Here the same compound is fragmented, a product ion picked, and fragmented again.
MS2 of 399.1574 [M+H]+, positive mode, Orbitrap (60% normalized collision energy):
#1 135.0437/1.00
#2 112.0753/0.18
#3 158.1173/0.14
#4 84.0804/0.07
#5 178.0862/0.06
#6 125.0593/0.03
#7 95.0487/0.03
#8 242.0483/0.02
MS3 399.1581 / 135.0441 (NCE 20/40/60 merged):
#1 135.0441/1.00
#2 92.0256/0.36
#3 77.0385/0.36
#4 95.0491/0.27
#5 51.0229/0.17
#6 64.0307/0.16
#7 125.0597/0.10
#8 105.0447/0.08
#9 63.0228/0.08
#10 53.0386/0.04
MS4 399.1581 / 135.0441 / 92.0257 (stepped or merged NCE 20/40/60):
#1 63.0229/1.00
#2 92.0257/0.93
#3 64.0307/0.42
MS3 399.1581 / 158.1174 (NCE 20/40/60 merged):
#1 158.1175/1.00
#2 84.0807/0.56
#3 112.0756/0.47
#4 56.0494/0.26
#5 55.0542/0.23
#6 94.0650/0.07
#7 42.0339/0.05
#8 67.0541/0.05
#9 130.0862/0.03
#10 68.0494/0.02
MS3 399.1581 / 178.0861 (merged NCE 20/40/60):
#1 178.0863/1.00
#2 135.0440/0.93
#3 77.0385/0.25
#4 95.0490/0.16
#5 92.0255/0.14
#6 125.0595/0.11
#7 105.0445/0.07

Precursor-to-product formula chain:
C18H27N2O6S+, minus C10H20N2O4S gives C8H7O2+, minus C2H3O gives C6H4O+
C18H27N2O6S+, minus C10H11NO4S gives C8H16NO2+
C18H27N2O6S+, minus C8H15NO4S gives C10H12NO2+
{"formula": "C18H26N2O6S", "smiles": "CCOC(=O)C1CCN(S(=O)(=O)CCNC(=O)c2ccc(OC)cc2)CC1"}
